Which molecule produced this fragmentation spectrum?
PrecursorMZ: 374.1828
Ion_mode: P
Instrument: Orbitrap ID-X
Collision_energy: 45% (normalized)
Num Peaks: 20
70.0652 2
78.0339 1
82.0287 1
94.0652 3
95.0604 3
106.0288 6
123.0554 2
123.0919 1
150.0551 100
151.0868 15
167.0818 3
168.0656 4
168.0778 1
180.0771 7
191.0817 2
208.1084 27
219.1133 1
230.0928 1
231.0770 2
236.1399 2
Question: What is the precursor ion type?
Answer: [M+H]+
Question: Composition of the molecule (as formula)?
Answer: C18H23N5O4
Question: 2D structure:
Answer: Cn1c(N2CCC(NCc3cc4c(cn3)OCCO4)C2)cc(=O)n(C)c1=O
